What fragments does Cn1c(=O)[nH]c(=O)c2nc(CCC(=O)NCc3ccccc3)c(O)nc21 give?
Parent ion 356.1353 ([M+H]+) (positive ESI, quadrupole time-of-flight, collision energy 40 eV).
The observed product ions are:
big peaks [> 30 %]: 164.046, 207.052, 221.067
mid-size peaks [5–30 %]: 91.055, 150.067, 178.062, 193.073, 249.063
